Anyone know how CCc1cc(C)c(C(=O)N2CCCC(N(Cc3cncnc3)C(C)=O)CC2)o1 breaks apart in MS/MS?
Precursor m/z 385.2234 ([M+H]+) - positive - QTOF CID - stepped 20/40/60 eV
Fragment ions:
79.055 25 C6H7+
81.070 20 C6H9+
93.045 37 C5H5N2+
122.037 25
137.060 999 C8H9O2+
205.109 56 C10H13N4O+
233.140 77 C12H17N4O+
234.149 120 C14H20NO2+
275.151 628 C14H19N4O2+
343.214 50 C19H27N4O2+
385.224 364 C21H29N4O3+
